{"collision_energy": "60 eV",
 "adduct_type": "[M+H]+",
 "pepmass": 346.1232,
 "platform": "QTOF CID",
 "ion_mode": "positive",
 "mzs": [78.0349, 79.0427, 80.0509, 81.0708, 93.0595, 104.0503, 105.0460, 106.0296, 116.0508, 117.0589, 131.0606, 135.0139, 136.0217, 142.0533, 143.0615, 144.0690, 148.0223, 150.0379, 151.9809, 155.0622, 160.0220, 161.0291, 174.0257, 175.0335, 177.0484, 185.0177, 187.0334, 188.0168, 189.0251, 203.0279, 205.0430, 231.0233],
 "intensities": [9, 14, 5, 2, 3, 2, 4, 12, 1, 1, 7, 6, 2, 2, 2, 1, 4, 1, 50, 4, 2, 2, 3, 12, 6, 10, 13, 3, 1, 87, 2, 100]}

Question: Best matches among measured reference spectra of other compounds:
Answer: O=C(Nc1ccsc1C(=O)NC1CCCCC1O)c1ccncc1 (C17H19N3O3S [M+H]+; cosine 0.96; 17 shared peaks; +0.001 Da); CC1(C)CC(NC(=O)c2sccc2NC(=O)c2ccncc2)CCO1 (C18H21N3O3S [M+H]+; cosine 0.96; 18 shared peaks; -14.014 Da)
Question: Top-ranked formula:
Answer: C17H19N3O3S
Question: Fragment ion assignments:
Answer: 231.0233 C11H7N2O2S+, 203.0279 C10H7N2OS+, 187.0334 C10H7N2S+, 151.9809 C6H2NO2S+, 79.0427 C5H5N+
Question: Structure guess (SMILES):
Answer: O=C(Nc1ccsc1C(=O)NC1CCCOCC1)c1ccncc1
Question: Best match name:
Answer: N-{2-[(oxepan-4-yl)carbamoyl]thiophen-3-yl}pyridine-4-carboxamide
